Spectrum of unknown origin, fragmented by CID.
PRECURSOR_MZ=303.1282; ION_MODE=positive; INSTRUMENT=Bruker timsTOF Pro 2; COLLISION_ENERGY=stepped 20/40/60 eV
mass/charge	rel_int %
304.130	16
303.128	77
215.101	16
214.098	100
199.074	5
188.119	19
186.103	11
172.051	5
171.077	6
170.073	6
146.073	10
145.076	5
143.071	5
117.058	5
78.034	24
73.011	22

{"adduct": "[M+H]+", "formula": "C15H18N4OS", "smiles": "CC(C)c1c(C(=O)NC2CSC2)cnn1-c1ccccn1"}
